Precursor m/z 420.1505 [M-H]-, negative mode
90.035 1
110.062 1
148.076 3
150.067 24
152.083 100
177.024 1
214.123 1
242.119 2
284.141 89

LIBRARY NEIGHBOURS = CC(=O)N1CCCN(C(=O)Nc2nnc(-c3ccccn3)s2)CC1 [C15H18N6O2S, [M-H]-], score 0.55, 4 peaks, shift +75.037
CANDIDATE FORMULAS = C22H23N5O2S (+1.3 ppm), C12H24N9O6P (-2.2 ppm), C14H24FN7O5S (+8.1 ppm); 156 CHNOPSFCl formulas within 10 ppm
FORMULA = C22H23N5O2S
PRECURSOR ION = C22H22N5O2S-
GROUPS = amide, benzene ring, pyridine, piperidine
SMILES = O=C(Nc1nnc(-c2ccccn2)s1)C1CCN(C(=O)CCc2ccccc2)CC1
NAME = 1-(3-phenylpropanoyl)-N-[5-(pyridin-2-yl)-1,3,4-thiadiazol-2-yl]piperidine-4-carboxamide
INSTRUMENT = Bruker timsTOF Pro 2
COLLISION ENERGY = 60 eV
CCS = 213.0
